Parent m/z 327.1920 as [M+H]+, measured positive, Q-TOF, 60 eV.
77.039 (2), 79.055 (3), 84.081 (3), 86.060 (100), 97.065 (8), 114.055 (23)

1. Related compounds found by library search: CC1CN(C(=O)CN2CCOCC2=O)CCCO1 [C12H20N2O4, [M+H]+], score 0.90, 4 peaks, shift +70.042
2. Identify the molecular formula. C16H26N2O5
3. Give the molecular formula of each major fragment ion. 114.055 C5H8NO2+; 97.065 C6H9O+; 86.060 C4H8NO+; 79.055 C6H7+
4. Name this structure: 4-(2-{2,2-dimethyl-1,8-dioxa-4-azaspiro[5.5]undecan-4-yl}-2-oxoethyl)morpholin-3-one
5. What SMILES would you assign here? CC1(C)CN(C(=O)CN2CCOCC2=O)CC2(CCCOC2)O1
